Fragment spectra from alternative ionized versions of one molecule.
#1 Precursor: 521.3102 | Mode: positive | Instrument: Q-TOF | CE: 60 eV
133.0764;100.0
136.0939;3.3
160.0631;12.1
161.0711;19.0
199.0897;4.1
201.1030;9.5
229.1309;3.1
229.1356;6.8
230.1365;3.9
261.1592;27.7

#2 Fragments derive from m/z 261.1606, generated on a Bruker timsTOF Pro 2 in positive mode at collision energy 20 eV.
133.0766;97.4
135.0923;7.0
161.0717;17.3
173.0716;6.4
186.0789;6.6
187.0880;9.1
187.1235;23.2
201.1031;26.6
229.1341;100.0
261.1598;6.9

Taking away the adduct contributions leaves 260.1515 from 521.3102 as [2M+H]+; 260.1533 from 261.1606 as [M+H]+.
{"formula": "C15H20N2O2", "fragments": "from the [M+H]+ precursor, 229.1341 C14H17N2O+, 201.1031 C12H13N2O+, 187.1235 C12H15N2+, 161.0717 C9H9N2O+, 133.0766 C8H9N2+", "smiles": "C1CCC1(CC(=O)Nc1ccc2c(c1)CCN2)OC"}
